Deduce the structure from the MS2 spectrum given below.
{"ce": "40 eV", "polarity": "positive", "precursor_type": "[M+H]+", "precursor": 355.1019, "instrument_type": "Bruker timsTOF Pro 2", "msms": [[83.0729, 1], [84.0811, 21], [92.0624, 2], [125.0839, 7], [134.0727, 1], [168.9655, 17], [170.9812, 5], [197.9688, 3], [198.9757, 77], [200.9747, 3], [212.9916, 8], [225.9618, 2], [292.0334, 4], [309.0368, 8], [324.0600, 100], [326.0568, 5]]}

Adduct [M+H]+ -> M = 355.1019 - 1.0073 = 354.0946 Da
Elemental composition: C16H23BrN2O2, +0.9 ppm, RDBE 6.
Breaking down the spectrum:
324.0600 C15H19BrNO2+, loss of methylamine (CH5N)
212.9916 C9H10BrO+, loss of C7H14N2O
198.9757 C8H8BrO+, loss of C8H16N2O
168.9655 C7H6Br+, loss of C9H18N2O2
84.0811 C5H10N+, loss of C11H14BrNO2
Substructures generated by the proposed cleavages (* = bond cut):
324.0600 *CC1CCCN1C(=O)CCc1cc(Br)ccc1OC
212.9916 *CCc1cc(Br)ccc1OC
198.9757 *Cc1cc(Br)ccc1OC
168.9655 *Cc1cc(Br)ccc1*
Structure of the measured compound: 3-(5-bromo-2-methoxyphenyl)-1-{2-[(methylamino)methyl]pyrrolidin-1-yl}propan-1-one, C16H23BrN2O2, CNCC1CCCN1C(=O)CCc1cc(Br)ccc1OC.
